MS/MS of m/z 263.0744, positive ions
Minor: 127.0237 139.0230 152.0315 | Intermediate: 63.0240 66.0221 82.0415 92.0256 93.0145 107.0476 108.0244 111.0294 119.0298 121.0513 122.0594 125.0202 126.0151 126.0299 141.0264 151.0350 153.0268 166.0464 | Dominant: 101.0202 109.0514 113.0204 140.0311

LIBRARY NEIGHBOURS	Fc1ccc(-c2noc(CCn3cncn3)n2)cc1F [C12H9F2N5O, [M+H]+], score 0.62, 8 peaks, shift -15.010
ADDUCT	[M+H]+
NEUTRAL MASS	262.0666
FORMULA	C12H8F2N4O
SMILES	Cc1cc(Oc2ccc(F)c(F)c2)n2ncnc2n1
INSTRUMENT	Bruker timsTOF Pro 2
COLLISION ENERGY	60 eV
CCS	156.4
